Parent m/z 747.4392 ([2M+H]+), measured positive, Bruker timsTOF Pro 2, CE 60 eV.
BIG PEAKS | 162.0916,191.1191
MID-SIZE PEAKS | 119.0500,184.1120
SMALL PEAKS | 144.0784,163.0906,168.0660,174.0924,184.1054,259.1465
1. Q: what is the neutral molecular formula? C24H27N3O
2. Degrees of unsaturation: 13
3. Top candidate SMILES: Cc1[nH]c2ccccc2c1C1=CCN(Cc2cccc(C(=O)N(C)C)c2)CC1
4. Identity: N,N-dimethyl-3-{[4-(2-methyl-1H-indol-3-yl)-1,2,3,6-tetrahydropyridin-1-yl]methyl}benzamide
